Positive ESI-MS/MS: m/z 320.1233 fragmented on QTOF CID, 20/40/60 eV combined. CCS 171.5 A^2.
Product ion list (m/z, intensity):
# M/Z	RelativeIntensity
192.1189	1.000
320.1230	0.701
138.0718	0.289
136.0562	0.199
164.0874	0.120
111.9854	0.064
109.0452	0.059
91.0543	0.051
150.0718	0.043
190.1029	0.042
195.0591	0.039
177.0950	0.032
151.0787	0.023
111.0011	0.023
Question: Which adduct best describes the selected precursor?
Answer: [M+H]+
Question: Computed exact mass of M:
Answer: 319.1155
Question: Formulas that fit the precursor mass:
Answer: C16H18FN3OS (+1.8 ppm), C10H20F3N3O3S (-5.4 ppm), C12H18FN3O6 (-6.1 ppm); 47 CHNOPSFCl formulas within 10 ppm
Question: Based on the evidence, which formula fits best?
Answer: C16H18FN3OS
Question: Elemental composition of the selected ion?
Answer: C16H19FN3OS+
Question: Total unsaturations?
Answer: 9
Question: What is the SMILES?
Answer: Cc1ccc(F)c(N2CCC(NC(=O)c3cscn3)CC2)c1
